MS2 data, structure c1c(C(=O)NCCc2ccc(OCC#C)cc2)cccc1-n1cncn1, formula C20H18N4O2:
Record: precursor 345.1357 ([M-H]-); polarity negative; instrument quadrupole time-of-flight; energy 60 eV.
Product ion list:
faint, 0-5%: 106.0426 115.0319 117.0480
moderate, 5-30%: 106.0446 [C7H6O-] 116.0378 144.0564 145.0392
intense, 30-100%: 68.0260 [C2H2N3-] 172.0503
Collision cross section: 193.2
